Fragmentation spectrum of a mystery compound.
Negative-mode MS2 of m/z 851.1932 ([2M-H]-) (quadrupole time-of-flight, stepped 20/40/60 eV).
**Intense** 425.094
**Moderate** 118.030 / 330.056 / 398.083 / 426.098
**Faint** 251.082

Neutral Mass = 426.0998
Precursor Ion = C40H35N8O10S2-
Fragments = 118.030 C7H4NO-
Formula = C20H18N4O5S
Rdbe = 14
Groups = amide, nitrile, sulfonamide, benzene ring
Smiles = Cc1noc(NS(=O)(=O)c2ccc(NC(=O)COc3ccccc3C#N)cc2)c1C
